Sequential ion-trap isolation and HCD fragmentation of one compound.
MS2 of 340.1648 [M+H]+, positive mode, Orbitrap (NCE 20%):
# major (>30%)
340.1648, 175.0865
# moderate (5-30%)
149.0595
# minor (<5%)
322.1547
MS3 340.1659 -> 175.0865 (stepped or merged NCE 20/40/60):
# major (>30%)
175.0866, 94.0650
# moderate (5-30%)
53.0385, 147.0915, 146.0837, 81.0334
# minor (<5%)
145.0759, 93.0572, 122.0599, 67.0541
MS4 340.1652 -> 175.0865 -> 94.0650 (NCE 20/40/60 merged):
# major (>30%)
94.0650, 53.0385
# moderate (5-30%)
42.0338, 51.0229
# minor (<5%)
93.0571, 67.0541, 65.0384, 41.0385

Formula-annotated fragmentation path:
C19H22N3O3+ -(C9H11NO2)-> C10H11N2O+ -(C4H3NO)-> C6H8N+
1. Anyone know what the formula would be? C19H21N3O3
2. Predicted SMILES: CCOc1ccccc1C(=O)NCCc1nc(-c2ccco2)cn1C
